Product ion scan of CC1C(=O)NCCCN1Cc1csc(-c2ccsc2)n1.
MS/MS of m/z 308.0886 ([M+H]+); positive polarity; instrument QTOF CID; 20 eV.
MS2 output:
strong (>30%): 280.094 [C13H18N3S2+] 223.036 [C10H11N2S2+] 179.994 [C8H6NS2+] 209.021 [C9H9N2S2+] 308.089 [C14H18N3OS2+]
medium (5-30%): 237.052 [C11H13N2S2+] 197.021 [C8H9N2S2+] 84.081 [C5H10N+] 282.090 225.035 181.991
weak (<5%): 72.081 [C4H10N+] 211.018 239.048 199.017
Ion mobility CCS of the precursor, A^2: 165.2
